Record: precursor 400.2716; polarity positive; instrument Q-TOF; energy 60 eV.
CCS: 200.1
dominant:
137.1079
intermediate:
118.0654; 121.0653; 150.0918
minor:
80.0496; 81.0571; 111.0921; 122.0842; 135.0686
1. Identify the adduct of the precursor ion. [M+H]+
2. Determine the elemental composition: C22H33N5O2
3. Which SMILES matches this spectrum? COc1ccc(C(CNC(=O)NC(C)c2c(C)nn(C)c2C)N2CCCC2)cc1
4. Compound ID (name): 1-[2-(4-methoxyphenyl)-2-(pyrrolidin-1-yl)ethyl]-3-[1-(1,3,5-trimethyl-1H-pyrazol-4-yl)ethyl]urea
